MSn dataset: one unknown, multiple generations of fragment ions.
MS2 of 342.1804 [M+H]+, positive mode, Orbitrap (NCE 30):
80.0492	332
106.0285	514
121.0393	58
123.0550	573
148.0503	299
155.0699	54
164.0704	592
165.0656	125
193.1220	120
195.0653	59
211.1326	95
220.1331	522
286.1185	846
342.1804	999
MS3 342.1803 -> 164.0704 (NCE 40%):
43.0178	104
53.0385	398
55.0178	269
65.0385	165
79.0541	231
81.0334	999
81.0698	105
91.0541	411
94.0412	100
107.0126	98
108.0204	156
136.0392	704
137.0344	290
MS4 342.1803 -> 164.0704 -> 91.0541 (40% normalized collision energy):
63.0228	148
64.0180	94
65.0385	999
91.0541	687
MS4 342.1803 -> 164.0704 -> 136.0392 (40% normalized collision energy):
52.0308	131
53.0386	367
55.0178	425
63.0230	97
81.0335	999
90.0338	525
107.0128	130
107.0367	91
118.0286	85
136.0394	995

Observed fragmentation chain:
C19H24N3O3+ -(C10H14N2O)-> C9H10NO2+ -(C2H3NO2)-> C7H7+
C19H24N3O3+ -(C10H14N2O)-> C9H10NO2+ -(C2H4)-> C7H6NO2+
1. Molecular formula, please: C19H23N3O3
2. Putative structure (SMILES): CCCCOc1ccc(C=NNC(=O)c2cccnc2)cc1OCC
